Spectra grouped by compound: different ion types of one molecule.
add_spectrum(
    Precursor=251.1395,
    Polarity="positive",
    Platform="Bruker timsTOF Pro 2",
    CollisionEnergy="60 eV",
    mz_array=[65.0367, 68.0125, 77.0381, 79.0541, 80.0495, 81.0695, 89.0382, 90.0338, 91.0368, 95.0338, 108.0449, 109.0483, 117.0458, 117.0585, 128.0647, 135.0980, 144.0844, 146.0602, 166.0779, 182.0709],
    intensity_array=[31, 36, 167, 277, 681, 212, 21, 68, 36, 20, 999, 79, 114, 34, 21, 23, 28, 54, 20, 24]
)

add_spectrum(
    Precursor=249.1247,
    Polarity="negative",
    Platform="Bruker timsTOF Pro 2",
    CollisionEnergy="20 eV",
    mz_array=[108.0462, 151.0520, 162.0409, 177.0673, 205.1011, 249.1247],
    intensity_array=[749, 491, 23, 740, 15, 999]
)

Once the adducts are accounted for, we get 250.1322 from 251.1395 as [M+H]+; 250.1320 from 249.1247 as [M-H]-.
Formula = C13H18N2O3
Fragments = from the [M+H]+ precursor, 108.0449 C6H6NO+, 81.0695 C6H9+, 80.0495 C5H6N+, 79.0541 C6H7+, 77.0381 C6H5+
Smiles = Cc1cc(O)nc(C(=O)NC2CC(O)C2(C)C)c1
